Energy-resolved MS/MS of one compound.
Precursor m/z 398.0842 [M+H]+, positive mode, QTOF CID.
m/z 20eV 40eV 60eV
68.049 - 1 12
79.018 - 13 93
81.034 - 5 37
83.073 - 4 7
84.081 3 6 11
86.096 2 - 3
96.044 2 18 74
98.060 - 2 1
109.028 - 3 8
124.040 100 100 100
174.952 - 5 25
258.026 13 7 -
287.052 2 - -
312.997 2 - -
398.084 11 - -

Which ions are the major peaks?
258.026 C10H12NO3S2+; 174.952 C5H3O3S2+; 124.040 C6H6NO2+; 96.044 C5H6NO+; 84.081 C5H10N+; 81.034 C5H5O+; 79.018 C5H3O+; 68.049 C4H6N+
Give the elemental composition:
C16H19N3O5S2
Structure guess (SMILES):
NC(=O)c1ccc(CNC(=O)c2sccc2S(=O)(=O)N2CCCCC2)o1
